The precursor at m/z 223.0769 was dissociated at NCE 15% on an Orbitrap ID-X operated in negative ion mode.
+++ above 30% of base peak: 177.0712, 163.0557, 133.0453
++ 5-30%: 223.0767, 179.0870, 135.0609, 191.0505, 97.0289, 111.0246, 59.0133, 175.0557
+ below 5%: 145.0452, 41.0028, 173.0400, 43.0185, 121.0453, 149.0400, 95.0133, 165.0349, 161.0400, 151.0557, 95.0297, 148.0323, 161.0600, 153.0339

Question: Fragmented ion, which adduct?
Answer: [M-H]-
Question: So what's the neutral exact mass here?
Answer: 224.0849
Question: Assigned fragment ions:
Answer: 191.0505 C11H8FO2-; 179.0870 C11H12FO-; 177.0712 C11H10FO-; 163.0557 C10H8FO-; 135.0609 C9H8F-; 133.0453 C9H6F-; 97.0289 C5H5O2-; 59.0133 C2H3O2-
Question: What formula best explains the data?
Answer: C12H13FO3
Question: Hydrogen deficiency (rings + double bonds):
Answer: 6
Question: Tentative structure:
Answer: O=C(O)C1(c2ccc(F)cc2)CCOCC1
